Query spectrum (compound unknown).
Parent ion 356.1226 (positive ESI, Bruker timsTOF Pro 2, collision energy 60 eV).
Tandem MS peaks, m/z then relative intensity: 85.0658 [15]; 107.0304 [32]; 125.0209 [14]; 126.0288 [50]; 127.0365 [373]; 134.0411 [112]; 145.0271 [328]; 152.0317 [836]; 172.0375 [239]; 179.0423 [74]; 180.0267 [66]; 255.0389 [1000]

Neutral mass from [M+H]+: 356.1226 - 1.0073 = 355.1153 Da.
Within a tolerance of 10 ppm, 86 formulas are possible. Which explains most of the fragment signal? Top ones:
C11H14FN9O4 +0.1 ppm, 100%
C13H17F4N3O4 -0.6 ppm, 100%
C16H16F3N3O3 +2.7 ppm, 100%
C12H15F2N9S +4.0 ppm, 100%
Fragment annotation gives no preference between C16H16F3N3O3 and C11H14FN9O4; C16H16F3N3O3 is the formula (+2.7 ppm, RDBE 9).
Interpretation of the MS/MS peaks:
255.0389 C11H6F3N2O2+, loss of C5H11NO
145.0271 C7H4F3+, loss of C9H13N3O3
126.0288 C4H4N3O2+, loss of C12H13F3O
Taken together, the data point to c1ccc(C(F)(F)F)c(-n2cc(O)c(C(=O)NCC3CCCO3)n2)c1 (C16H16F3N3O3).
